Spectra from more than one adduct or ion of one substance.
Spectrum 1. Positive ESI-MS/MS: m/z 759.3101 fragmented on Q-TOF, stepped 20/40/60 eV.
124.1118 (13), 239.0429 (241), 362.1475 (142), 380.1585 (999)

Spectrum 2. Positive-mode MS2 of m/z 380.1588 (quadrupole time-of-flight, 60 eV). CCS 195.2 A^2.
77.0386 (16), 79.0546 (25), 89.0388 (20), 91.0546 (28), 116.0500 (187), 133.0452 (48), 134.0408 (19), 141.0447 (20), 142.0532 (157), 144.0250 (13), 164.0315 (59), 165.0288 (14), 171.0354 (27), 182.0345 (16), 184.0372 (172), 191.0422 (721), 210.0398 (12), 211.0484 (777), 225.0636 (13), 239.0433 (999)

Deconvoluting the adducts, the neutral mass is 379.1514 from 759.3101 as [2M+H]+, 379.1515 from 380.1588 as [M+H]+.
FORMULA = C19H20F3N3O2
FRAGMENTS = from the [M+H]+ precursor, 239.0433 C11H6F3N2O+, 211.0484 C10H6F3N2+, 116.0500 C8H6N+
SMILES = O=C(c1ccc(-n2ccc(C(F)(F)F)n2)cc1)N1CC2CCC(O)CC2C1
